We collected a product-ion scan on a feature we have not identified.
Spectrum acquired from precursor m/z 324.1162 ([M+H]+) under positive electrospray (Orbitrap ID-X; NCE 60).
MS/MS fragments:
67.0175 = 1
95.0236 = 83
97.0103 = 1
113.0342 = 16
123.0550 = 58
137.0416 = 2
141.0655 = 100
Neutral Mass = 323.1092
Precursor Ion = C18H18N3OS+
Fragments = 123.0550 C6H7N2O+; 95.0236 C4H3N2O+
Formula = C18H17N3OS
Rdbe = 12
Groups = amide; benzene ring; pyrazole
Smiles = CCn1ccc(C(=O)Nc2ccccc2Sc2ccccc2)n1
Name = 1-ethyl-N-[2-(phenylsulfanyl)phenyl]-1H-pyrazole-3-carboxamide
